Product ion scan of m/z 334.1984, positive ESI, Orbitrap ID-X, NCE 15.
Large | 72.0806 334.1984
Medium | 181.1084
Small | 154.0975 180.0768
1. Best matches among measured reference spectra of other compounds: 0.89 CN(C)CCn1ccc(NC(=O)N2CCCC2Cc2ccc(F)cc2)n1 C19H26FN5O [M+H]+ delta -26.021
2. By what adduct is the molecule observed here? [M+H]+
3. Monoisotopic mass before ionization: 333.1913
4. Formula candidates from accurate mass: C15H23N7O2 (-0.6 ppm), C15H31N3OS2 (+0.8 ppm), C17H26F3NO2 (-1.3 ppm), C14H27F4NO3 (-4.8 ppm); 11 CHNOPSFCl formulas within 5 ppm
5. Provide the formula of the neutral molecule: C15H23N7O2
6. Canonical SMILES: Cc1nc(C2CCN(C(=O)Nc3cnn(CCN(C)C)c3)C2)no1
